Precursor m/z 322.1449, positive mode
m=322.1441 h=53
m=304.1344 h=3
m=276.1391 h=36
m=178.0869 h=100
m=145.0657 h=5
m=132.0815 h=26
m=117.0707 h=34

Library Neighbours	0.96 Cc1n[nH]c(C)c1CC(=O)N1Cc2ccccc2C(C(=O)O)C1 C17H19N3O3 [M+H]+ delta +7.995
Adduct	[M+H]+
Neutral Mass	321.1365
Formula	C20H19NO3
Fragments	304.1344 C20H18NO2+; 276.1391 C19H18NO+; 178.0869 C10H12NO2+; 145.0657 C10H9O+; 132.0815 C9H10N+; 117.0707 C9H9+
Smiles	O=C(O)C1CN(C(=O)C2Cc3ccccc3C2)Cc2ccccc21
Instrument	Bruker timsTOF Pro 2
Collision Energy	20 eV
